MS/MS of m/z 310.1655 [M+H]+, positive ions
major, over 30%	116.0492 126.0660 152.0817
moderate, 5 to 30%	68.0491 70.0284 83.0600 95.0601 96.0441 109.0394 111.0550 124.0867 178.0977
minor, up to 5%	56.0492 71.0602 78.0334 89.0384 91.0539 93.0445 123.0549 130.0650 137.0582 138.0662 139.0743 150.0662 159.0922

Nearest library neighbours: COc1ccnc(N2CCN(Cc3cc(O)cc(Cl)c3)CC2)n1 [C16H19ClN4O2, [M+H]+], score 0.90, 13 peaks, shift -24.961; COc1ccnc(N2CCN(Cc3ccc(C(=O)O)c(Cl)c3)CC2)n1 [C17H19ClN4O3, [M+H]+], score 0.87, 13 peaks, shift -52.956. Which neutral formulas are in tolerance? C12H19F4N5 (+1.8 ppm), C17H19N5O (-2.4 ppm), C14H25F2NO2S (+2.6 ppm); 11 CHNOPSFCl formulas within 5 ppm. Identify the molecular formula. C17H19N5O. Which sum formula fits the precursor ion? C17H20N5O+. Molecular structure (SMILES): O(C)c1ccnc(N2CCN(Cc3ccc(C#N)cc3)CC2)n1. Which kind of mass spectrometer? Orbitrap ID-X. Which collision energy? 60% (normalized).
